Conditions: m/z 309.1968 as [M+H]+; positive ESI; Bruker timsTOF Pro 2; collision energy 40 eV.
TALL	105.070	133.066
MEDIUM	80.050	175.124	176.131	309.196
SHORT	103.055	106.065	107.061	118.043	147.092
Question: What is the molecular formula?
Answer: C20H24N2O
Question: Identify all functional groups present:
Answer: amide; benzene ring; pyridine
Question: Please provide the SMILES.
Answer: c1(C(=O)N2CCCCCC2c2ccncc2)cccc(C)c1C
